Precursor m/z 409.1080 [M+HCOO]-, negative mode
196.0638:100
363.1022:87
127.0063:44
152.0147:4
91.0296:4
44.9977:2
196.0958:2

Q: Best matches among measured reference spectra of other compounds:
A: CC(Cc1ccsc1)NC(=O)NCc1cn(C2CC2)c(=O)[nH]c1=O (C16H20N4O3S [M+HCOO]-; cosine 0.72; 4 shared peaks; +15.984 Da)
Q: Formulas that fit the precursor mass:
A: C17H18ClFN4O2 (-1.2 ppm), C12H18ClF5N4O (+2.4 ppm), C14H27ClF2O2S2 (-3.0 ppm), C13H24F3O4PS (+3.6 ppm); 61 CHNOPSFCl formulas within 5 ppm
Q: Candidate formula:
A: C17H18ClFN4O2
Q: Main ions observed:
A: 363.1022 C17H17ClFN4O2-; 196.0638 C9H11ClN3-; 91.0296 C5H3N2-
Q: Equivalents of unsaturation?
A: 10
Q: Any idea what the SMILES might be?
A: COc1ccc(NC(=O)N2CCN(c3ccncc3Cl)CC2)cc1F
Q: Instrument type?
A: Orbitrap ID-X
Q: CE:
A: merged NCE 15/20/60
